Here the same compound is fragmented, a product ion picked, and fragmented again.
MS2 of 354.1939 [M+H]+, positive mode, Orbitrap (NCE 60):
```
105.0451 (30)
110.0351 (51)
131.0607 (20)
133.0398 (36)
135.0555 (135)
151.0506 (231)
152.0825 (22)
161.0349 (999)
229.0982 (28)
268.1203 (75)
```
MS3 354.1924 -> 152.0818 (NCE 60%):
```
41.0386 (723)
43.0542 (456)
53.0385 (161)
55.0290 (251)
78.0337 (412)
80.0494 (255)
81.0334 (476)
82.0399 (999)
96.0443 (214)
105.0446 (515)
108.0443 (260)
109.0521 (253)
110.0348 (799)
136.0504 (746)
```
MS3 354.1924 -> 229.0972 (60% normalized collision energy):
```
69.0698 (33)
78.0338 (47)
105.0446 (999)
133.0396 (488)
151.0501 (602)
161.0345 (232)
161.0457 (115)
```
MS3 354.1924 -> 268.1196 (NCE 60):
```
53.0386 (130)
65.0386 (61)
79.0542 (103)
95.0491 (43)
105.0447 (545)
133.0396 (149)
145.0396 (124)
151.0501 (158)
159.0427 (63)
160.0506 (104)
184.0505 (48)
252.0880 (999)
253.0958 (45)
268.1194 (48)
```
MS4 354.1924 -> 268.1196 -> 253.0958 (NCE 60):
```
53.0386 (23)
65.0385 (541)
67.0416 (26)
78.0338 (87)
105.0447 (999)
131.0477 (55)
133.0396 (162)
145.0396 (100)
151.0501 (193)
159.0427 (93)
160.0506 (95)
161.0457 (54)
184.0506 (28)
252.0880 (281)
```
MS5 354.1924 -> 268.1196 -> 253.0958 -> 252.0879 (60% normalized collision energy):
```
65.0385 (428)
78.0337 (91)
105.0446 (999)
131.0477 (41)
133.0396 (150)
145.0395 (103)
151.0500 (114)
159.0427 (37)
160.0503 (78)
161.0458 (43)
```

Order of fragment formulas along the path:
C19H24N5O2+ -(C12H14N2O)-> C7H10N3O+
C19H24N5O2+ -(C6H11N3)-> C13H13N2O2+
C19H24N5O2+ -(C5H10O)-> C14H14N5O+ -(CH3)-> C13H11N5O+ -(H)-> C13H10N5O+
Q: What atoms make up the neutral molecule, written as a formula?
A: C19H23N5O2
Q: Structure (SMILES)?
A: CC(C)c1cc(NC(=O)c2ccc3c(c2)[nH]c(=O)n3C2CCCC2)n[nH]1
